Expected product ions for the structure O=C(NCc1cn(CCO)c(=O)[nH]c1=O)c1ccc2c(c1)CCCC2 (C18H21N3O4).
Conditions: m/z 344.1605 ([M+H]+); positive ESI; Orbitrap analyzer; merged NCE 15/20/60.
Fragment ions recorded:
peak,m/z (Th),norm. int.,Annotation
1,44.0494,59,
2,91.0540,267,C7H7+
3,98.0598,78,
4,100.0391,119,
5,125.0344,64,C5H5N2O2+
6,126.0548,84,
7,129.0697,50,C10H9+
8,149.0960,95,
9,159.0803,558,C11H11O+
10,169.0607,1000,C7H9N2O3+
11,176.1071,934,C11H14NO+
12,344.1605,100,C18H22N3O4+
